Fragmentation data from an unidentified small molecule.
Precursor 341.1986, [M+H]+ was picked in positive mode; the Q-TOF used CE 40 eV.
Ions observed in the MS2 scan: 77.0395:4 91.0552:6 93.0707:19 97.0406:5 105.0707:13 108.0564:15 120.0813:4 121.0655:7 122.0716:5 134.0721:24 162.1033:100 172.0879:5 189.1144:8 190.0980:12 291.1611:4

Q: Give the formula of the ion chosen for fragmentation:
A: C19H25N4O2+
Q: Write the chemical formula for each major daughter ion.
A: 162.1033 C9H12N3+, 134.0721 C7H8N3+, 93.0707 C7H9+
Q: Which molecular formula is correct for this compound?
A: C19H24N4O2
Q: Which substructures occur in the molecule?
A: amide; methoxy; aniline nitrogen; benzene ring; piperidine; pyrimidine
Q: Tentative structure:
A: COCc1ccccc1CNC(=O)C1CCCN(c2ncccn2)C1
Q: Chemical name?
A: N-{[2-(methoxymethyl)phenyl]methyl}-1-(pyrimidin-2-yl)piperidine-3-carboxamide
